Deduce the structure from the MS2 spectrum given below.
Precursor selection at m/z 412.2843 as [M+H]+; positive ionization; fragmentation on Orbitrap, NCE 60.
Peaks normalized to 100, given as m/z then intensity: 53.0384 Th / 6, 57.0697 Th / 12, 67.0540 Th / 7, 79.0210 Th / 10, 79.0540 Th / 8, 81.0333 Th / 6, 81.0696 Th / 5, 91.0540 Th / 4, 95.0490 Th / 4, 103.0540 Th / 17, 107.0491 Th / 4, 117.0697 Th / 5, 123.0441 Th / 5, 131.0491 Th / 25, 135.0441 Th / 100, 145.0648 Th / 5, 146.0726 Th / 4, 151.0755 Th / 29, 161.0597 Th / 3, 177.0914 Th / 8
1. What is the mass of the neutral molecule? 411.2773
2. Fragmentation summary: 135.0441 C8H7O2+, 131.0491 C9H7O+, 103.0540 C8H7+
3. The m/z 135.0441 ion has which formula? C8H7O2+
4. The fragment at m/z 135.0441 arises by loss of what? C18H31NO
5. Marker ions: 57.0697 = butyl cation
6. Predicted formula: C26H37NO3
7. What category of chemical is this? Organoheterocyclic compounds > Benzodioxoles
8. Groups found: amide, benzene ring, long alkyl chain
9. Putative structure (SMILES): CC(C)CNC(=O)C=CC=CCCCCCCCCC=Cc1ccc2c(c1)OCO2
10. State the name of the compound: Brachystamide b
